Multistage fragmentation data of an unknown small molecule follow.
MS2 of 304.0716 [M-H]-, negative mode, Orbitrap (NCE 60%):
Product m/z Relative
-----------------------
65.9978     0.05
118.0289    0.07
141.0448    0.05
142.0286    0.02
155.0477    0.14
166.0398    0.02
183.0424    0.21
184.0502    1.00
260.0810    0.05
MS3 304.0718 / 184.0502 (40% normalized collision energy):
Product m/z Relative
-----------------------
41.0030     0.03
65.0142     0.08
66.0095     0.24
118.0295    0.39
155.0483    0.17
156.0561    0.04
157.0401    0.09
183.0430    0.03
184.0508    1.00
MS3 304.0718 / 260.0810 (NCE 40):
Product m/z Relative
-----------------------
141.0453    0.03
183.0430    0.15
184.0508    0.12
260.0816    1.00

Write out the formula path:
C17H10N3O3-, minus C7H4O2 gives C10H6N3O-
C17H10N3O3-, minus CO2 gives C16H10N3O-
Formula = C17H11N3O3
Smiles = c1nc(Nc2cccc(C(=O)O)c2)c2oc3ccccc3c2n1
